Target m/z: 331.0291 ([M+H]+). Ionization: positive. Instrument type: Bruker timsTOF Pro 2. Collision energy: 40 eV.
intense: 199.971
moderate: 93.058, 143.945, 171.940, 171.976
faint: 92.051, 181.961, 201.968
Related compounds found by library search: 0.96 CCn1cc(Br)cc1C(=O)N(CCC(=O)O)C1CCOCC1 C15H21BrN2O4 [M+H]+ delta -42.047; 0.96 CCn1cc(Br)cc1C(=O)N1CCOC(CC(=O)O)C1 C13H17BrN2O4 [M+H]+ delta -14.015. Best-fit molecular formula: C12H15BrN2O4. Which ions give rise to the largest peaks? 199.971 C7H7BrNO+, 171.976 C6H7BrN+, 171.940 C5H3BrNO+, 143.945 C4H3BrN+, 93.058 C6H7N+. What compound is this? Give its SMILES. CCn1cc(Br)cc1C(=O)N1CCOCC1C(=O)O.
